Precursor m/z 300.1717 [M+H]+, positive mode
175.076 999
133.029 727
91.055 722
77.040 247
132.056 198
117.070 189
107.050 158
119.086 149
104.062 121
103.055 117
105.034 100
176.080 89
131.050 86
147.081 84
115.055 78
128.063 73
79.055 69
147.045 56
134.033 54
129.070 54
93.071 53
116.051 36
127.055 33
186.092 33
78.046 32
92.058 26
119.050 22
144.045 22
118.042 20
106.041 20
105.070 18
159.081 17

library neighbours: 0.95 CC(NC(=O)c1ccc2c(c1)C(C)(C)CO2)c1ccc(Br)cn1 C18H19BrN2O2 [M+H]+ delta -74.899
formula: C17H21N3O2
diagnostic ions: 105.034 = benzoyl, 91.055 = benzyl/tropylium, 77.040 = phenyl
smiles: CC(C)n1cc(NC(=O)c2ccc3c(c2)CC(C)(C)O3)cn1
instrument: Bruker timsTOF Pro 2
collision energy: 60 eV
ccs: 184.7
